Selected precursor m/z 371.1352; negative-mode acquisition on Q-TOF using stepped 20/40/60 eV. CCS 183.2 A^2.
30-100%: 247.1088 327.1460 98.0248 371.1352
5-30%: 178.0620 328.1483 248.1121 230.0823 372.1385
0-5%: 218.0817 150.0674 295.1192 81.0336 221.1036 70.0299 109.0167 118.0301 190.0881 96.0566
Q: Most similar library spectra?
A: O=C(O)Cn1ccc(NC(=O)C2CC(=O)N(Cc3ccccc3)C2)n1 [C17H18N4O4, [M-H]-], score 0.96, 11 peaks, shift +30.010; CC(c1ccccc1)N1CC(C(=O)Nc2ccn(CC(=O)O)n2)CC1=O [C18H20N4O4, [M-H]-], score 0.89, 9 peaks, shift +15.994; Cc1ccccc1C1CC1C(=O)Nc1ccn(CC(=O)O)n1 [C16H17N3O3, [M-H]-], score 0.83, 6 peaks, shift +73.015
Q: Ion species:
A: [M-H]-
Q: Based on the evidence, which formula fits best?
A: C18H20N4O5
Q: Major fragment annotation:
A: 327.1460 C17H19N4O3-, 247.1088 C13H15N2O3-, 98.0248 C4H4NO2-
Q: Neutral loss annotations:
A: CO2 (carbon dioxide) to 327.1460
Q: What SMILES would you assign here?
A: COc1ccc(CN2CC(C(=O)Nc3ccn(CC(=O)O)n3)CC2=O)cc1
Q: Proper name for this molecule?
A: 2-(3-{1-[(4-methoxyphenyl)methyl]-5-oxopyrrolidine-3-amido}-1H-pyrazol-1-yl)acetic acid
